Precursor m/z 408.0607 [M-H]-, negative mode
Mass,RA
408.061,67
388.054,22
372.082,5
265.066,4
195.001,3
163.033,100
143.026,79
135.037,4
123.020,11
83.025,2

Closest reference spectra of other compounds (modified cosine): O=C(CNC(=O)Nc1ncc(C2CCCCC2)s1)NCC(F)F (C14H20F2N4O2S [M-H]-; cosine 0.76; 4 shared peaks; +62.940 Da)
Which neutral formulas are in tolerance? C12H21F2NO8S2 (+0.8 ppm), C16H16N3O8P (+1.2 ppm), C15H18ClF2N3O4S (+1.3 ppm), C25H13FNO2P (+2.9 ppm), C16H25ClNO3PS2 (-5.4 ppm); 221 CHNOPSFCl formulas within 10 ppm
Give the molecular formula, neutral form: C15H18ClF2N3O4S
Formula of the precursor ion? C15H17ClF2N3O4S-
Number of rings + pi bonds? 7
Functional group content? amide, sulfonamide, benzene ring, pyrrolidine, aryl chloride
Molecule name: 2-{[2-chloro-5-(pyrrolidine-1-sulfonyl)phenyl]formamido}-N-(2,2-difluoroethyl)acetamide
Give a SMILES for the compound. O=C(CNC(=O)c1cc(S(=O)(=O)N2CCCC2)ccc1Cl)NCC(F)F
MS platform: Bruker timsTOF Pro 2
CE: stepped 20/40/60 eV
Collision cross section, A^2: 190.3
